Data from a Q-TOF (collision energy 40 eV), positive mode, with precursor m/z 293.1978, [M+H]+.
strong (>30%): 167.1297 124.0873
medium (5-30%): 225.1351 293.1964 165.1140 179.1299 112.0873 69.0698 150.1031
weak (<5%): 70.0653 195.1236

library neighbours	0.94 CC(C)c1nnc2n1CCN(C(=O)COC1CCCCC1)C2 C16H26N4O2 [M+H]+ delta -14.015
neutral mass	292.1899
formula	C15H24N4O2
fragments	225.1351 C10H17N4O2+; 179.1299 C9H15N4+; 167.1297 C8H15N4+; 165.1140 C8H13N4+; 124.0873 C6H10N3+
rdbe	6
smiles	CC(C)c1nnc2n1CCN(C(=O)COC1CCCC1)C2
name	2-(cyclopentyloxy)-1-[3-(propan-2-yl)-5H,6H,7H,8H-[1,2,4]triazolo[4,3-a]pyrazin-7-yl]ethan-1-one
